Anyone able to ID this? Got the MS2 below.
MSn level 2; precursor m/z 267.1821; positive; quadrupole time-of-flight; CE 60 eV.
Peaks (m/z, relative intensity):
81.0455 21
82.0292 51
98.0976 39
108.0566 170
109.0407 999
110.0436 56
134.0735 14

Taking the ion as [M+H]+, the neutral mass is 267.1821 - 1.0073 = 266.1748 Da.
Candidates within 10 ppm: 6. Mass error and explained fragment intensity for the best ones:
C13H22N4O2 +2.1 ppm, 96%
C10H23FN4O3 -2.2 ppm, 96%
C11H27N2O3P -4.2 ppm, 90%
C8H23ClN8 +5.3 ppm, 90%
Coverage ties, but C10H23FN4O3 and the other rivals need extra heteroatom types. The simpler C13H22N4O2 is right (+2.1 ppm; RDBE 5).
Fragment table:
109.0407 C5H5N2O+, loss of C8H18N2O
108.0566 C5H6N3+, loss of C8H17NO2
98.0976 C6H12N+, loss of C7H11N3O2
82.0292 C4H4NO+, loss of C9H19N3O
Which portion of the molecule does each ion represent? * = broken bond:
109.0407 *C(=O)c1cnn(C)c1
98.0976 *CN1CCCCC1
The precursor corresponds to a C13H22N4O2 species with structure Cn1cc(C(=O)NC(CO)CN2CCCCC2)cn1.
